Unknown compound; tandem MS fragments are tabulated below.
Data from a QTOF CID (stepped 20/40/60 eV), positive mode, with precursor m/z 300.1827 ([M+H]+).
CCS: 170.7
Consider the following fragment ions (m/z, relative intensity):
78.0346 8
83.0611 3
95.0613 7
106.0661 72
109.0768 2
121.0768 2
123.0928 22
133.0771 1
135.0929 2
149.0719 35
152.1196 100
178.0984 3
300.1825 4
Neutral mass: 299.1746. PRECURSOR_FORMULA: C16H22N5O+. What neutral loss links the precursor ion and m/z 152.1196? C8H8N2O. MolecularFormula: C16H21N5O. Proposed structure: CC(NC(=O)N1CCC(c2nccn2C)C1)c1ccccn1.
